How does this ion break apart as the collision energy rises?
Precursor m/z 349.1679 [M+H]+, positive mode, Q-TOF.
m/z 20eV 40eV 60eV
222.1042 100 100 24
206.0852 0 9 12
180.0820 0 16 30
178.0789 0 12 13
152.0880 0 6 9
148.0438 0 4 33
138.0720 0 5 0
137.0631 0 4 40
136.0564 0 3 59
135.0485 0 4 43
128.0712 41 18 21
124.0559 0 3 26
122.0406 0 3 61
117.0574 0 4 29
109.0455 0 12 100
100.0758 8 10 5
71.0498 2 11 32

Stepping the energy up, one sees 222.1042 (C11H13FN3O+) lose its lead to 109.0455 (C7H6F+).
- Annotate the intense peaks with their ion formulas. 222.1042 C11H13FN3O+, 206.0852 C11H11FN2O+, 180.0820 C10H11FNO+, 178.0789 C9H9FN3+, 148.0438 C8H5FN2+, 136.0564 C8H7FN+, 135.0485 C8H6FN+, 124.0559 C7H7FN+
- Write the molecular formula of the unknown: C17H21FN4O3
- What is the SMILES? NCC1CCOC1c1nc(-c2ccc(N3CCOCC3)c(F)c2)no1
